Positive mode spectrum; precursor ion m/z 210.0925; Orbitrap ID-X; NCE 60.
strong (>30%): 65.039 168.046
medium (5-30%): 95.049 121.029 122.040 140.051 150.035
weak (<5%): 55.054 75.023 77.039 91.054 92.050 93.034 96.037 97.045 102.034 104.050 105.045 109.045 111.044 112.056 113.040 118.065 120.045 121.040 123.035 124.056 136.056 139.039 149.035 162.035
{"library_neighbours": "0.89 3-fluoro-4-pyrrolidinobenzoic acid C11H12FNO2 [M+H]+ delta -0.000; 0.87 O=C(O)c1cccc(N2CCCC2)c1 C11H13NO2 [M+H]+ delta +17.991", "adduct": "[M+H]+", "formula": "C11H12FNO2", "smiles": "c1(C(=O)O)ccc(F)c(N2CCCC2)c1"}
